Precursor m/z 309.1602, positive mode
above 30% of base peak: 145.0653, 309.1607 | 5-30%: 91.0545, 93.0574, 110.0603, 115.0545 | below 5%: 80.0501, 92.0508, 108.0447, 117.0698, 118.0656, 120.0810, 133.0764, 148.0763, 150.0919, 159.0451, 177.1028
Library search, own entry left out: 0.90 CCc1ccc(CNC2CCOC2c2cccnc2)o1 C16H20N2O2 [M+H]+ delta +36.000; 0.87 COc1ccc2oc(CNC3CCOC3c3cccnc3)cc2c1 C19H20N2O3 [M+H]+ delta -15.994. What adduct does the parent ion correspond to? [M+H]+. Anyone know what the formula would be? C19H20N2O2. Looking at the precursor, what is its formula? C19H21N2O2+. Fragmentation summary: 145.0653 C10H9O+; 115.0545 C9H7+; 110.0603 C6H8NO+. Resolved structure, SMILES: Cc1ccc2oc(CNC3CCOC3c3cccnc3)cc2c1. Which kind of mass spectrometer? Bruker timsTOF Pro 2. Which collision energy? 20/40/60 eV combined. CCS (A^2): 165.2.
